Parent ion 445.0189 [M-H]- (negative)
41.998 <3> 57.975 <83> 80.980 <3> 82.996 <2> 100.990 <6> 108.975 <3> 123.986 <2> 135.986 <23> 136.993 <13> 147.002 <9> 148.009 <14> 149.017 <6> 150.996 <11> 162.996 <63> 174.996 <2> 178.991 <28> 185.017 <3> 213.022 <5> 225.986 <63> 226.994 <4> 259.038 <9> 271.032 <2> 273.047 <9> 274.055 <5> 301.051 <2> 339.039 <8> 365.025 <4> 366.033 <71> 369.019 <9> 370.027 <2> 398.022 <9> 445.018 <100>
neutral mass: 446.0274
candidate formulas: C11H25Cl2N2O6PS2 (-1.6 ppm), C17H14ClF6O3P (-2.6 ppm), C15H17ClF2O9S (+2.7 ppm), C19H15ClN4O3S2 (-2.8 ppm), C11H17ClF2O14 (-2.9 ppm); 210 CHNOPSFCl formulas within 5 ppm
formula: C19H15ClN4O3S2
fragments: 366.033 C18H11ClN4OS-; 147.002 C7H3N2S-; 100.990 C3H2ClN2-
diagnostic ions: 41.998 = cyanate
smiles: CS(=O)(=O)c1ccc2nc(NC(=O)c3cccc(Cn4cc(Cl)cn4)c3)sc2c1
instrument: Orbitrap ID-X, MSn scans merged into one pseudo-MS2
collision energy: NCE 20/40/45/60 merged
